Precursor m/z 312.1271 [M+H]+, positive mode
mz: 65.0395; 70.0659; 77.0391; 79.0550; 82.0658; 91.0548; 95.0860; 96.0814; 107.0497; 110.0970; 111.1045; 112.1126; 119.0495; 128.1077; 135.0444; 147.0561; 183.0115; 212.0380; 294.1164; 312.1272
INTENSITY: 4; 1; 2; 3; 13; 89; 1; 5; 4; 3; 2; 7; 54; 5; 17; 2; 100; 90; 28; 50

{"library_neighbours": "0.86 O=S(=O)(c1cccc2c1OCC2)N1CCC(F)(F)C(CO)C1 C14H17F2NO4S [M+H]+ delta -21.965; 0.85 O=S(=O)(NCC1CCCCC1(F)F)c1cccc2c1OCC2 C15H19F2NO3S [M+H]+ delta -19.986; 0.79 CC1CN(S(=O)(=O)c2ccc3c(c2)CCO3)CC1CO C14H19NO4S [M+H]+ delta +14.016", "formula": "C15H21NO4S", "fragments": "294.1164 C15H20NO3S+, 212.0380 C9H10NO3S+, 183.0115 C8H7O3S+, 119.0495 C8H7O+, 91.0548 C7H7+", "neutral_losses": "H2O (water) to 294.1164", "smiles": "CCC1(O)CCN(S(=O)(=O)c2cccc3c2OCC3)CC1", "instrument": "Bruker timsTOF Pro 2", "collision_energy": "20/40/60 eV combined", "ccs": "167.3"}
